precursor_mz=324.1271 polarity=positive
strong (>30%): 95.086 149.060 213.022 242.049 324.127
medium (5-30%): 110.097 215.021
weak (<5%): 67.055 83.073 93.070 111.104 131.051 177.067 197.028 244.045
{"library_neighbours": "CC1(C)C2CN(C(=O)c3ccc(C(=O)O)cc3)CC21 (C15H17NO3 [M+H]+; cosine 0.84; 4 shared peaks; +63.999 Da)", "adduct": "[M+H-H2O]+", "candidate_formulas": "C16H21ClFN3O2 (-0.7 ppm), C16H23NO5S (+2.0 ppm), C13H22ClF2N3O3 (-4.1 ppm), C8H19F4N5O5 (-5.4 ppm); 53 CHNOPSFCl formulas within 10 ppm", "formula": "C16H23NO5S", "precursor_ion": "C16H22NO4S+", "fragments": "244.045 C13H10NO2S+, 242.049 C10H12NO4S+, 213.022 C9H9O4S+, 149.060 C9H9O2+, 110.097 C7H12N+, 95.086 C7H11+, 93.070 C7H9+, 67.055 C5H7+", "smiles": "Cc1ccc(S(=O)(=O)NCCCC2(O)CCC2)c(C)c1C(=O)O", "instrument": "Bruker timsTOF Pro 2", "collision_energy": "20 eV", "ccs": "170.0"}
